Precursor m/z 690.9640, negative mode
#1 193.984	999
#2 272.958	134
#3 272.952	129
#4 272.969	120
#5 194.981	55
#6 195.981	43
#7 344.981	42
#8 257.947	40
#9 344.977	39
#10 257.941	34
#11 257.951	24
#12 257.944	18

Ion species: [2M-H]-. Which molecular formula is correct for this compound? C12H11ClN2O4S2. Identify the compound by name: (2R)-2-[2-(4-chlorophenyl)-1,3-thiazole-4-sulfonamido]propanoic acid. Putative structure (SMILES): CC(NS(=O)(=O)c1csc(-c2ccc(Cl)cc2)n1)C(=O)O. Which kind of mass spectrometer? Bruker timsTOF Pro 2. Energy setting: 60 eV. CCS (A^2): 229.3.
